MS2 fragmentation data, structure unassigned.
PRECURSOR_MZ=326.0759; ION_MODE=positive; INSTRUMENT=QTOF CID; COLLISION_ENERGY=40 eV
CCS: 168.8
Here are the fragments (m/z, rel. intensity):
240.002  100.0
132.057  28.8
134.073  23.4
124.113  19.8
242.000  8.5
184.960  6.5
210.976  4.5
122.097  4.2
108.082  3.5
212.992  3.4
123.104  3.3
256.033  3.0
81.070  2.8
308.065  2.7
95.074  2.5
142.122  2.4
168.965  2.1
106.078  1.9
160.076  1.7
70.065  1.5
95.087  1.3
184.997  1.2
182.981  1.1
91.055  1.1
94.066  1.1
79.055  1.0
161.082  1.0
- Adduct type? [M+H]+
- Formula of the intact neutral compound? C15H20BrNO2
- Resolved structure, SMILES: OC1(CCN2CCOc3cc(Br)ccc3C2)CCC1
